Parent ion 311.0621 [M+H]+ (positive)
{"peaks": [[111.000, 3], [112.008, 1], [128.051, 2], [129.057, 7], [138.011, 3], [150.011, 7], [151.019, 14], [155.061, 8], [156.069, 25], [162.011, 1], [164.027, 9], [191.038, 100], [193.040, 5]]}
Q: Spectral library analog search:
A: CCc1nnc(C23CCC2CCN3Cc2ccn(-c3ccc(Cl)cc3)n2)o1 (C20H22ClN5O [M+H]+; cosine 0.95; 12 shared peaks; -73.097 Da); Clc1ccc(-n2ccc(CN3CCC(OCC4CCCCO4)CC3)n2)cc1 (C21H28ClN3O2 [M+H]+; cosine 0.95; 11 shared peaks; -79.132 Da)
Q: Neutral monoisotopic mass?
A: 310.0543
Q: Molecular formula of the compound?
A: C14H15ClN2O2S
Q: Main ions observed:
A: 191.038 C10H8ClN2+; 156.069 C10H8N2+; 155.061 C10H7N2+
Q: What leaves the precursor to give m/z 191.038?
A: C4H8O2S
Q: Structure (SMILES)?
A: O=S(=O)(Cc1ccn(-c2ccc(Cl)cc2)n1)CC1CC1
Q: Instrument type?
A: Bruker timsTOF Pro 2
Q: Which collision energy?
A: 40 eV
Q: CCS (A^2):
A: 171.6
